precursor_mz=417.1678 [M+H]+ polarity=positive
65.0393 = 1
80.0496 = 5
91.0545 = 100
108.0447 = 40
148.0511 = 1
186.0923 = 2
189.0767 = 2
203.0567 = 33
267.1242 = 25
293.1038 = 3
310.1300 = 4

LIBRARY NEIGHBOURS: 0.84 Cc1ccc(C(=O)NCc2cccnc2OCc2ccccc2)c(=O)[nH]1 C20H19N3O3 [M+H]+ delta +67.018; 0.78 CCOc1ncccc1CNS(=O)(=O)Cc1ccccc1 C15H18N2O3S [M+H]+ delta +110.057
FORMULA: C22H20N6O3
FRAGMENTS: 203.0567 C9H7N4O2+; 108.0447 C6H6NO+; 91.0545 C7H7+; 80.0496 C5H6N+
SMILES: Cc1c(C(=O)NCc2cccnc2OCc2ccccc2)cnn1-c1ccc(=O)[nH]n1
INSTRUMENT: Bruker timsTOF Pro 2
COLLISION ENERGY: 40 eV
CCS: 203.5
